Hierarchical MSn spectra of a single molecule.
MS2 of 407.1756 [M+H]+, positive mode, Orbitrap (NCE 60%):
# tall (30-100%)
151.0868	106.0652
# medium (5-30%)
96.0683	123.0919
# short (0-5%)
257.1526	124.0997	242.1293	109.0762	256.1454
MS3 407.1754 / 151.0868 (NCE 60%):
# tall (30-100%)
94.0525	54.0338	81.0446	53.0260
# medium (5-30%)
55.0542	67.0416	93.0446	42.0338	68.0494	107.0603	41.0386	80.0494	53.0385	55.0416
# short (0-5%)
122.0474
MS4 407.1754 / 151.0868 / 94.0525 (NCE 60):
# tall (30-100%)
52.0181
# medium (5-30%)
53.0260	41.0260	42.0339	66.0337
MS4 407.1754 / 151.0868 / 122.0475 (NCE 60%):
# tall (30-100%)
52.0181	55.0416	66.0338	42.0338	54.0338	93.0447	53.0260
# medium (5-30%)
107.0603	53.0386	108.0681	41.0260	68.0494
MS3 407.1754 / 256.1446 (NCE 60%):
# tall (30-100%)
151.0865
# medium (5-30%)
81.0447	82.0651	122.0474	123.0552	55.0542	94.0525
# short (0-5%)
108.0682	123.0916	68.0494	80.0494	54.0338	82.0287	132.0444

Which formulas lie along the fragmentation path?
C19H27N4O4S+, minus C11H16N2O3S gives C8H11N2O+, minus C3H5O gives C5H6N2+
C19H27N4O4S+, minus C11H16N2O3S gives C8H11N2O+, minus C2H5 gives C6H6N2O+
C19H27N4O4S+, minus C4H9NO3S gives C15H18N3O+
formula: C19H26N4O4S
smiles: CCCc1cc(C(=O)Nc2ccc(CS(=O)(=O)N3CCOCC3)cc2)n(C)n1
